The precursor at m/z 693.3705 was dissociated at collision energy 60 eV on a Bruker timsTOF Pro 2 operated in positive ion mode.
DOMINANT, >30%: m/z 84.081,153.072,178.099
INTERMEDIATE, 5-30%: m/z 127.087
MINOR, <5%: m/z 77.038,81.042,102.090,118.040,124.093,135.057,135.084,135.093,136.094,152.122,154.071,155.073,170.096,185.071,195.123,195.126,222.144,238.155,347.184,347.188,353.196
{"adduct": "[2M+H]+", "formula": "C18H23FN4O2", "diagnostic_ions": "84.081 = tetrahydropyridinium (piperidine type)", "rdbe": "9", "smiles": "COc1cccc(F)c1C(C)NC(=O)N1CCCCC1c1cn[nH]c1"}
